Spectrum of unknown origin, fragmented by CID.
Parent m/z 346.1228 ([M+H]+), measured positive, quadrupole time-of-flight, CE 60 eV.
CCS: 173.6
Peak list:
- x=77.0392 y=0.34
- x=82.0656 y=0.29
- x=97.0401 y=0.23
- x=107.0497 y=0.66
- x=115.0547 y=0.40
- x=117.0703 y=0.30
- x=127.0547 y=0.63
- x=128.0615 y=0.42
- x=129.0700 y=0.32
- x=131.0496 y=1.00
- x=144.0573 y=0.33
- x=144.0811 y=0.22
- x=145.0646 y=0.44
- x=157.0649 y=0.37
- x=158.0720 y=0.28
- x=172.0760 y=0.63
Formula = C17H19N3O3S
Smiles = Cn1nccc1S(=O)(=O)N1CCCC2(C=Cc3ccccc3O2)C1
Name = 1'-[(1-methyl-1H-pyrazol-5-yl)sulfonyl]spiro[chromene-2,3'-piperidine]
